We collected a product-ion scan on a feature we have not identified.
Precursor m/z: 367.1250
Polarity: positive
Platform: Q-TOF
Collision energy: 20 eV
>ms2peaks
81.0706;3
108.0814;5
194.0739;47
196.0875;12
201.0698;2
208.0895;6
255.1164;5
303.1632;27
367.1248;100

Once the [M+H]+ adduct is accounted for, M = 367.1250 - 1.0073 = 366.1177 Da.
formula_candidates=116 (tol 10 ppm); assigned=C18H23ClN2O2S; error=+2.3 ppm; rdbe=8
Fragments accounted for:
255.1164 C12H19N2O2S+, loss of C6H5Cl
196.0875 C11H15ClN+, loss of C7H9NO2S
194.0739 C11H13ClN+, loss of C7H11NO2S
108.0814 C7H10N+, loss of C11H14ClNO2S
Give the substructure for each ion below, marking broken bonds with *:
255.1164 *C1CCN(S(=O)(=O)CC2(C#N)CCCC2)CC1
196.0875 *N1CCC(c2ccc(Cl)cc2)CC1
194.0739 *N1CCC(c2ccc(Cl)cc2)CC1
108.0814 *CC1(C#N)CCCC1
We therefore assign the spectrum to N#CC1(CS(=O)(=O)N2CCC(c3ccc(Cl)cc3)CC2)CCCC1, a compound of formula C18H23ClN2O2S.
